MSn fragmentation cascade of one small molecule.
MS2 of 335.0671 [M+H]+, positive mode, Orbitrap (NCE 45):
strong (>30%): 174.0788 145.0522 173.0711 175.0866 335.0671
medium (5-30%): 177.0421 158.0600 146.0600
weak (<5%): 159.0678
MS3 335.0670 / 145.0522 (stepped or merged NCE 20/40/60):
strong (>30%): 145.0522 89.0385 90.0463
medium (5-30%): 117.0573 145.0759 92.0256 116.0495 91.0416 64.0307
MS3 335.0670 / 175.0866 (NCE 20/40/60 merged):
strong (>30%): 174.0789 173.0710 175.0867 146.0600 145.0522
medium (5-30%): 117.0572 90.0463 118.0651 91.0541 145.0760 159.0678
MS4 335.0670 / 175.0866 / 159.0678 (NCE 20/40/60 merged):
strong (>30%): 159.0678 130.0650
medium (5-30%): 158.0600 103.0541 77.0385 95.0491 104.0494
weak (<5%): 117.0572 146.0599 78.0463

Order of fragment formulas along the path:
C13H14F3N2O3S+, minus C4H7F3NO2S gives C9H7NO+
C13H14F3N2O3S+, minus C3H3F3O2S gives C10H11N2O+, minus H2N gives C10H9NO+
1. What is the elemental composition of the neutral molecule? C13H13F3N2O3S
2. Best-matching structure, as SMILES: O=S(=O)(CCC(F)(F)F)NCc1cncc(-c2ccco2)c1
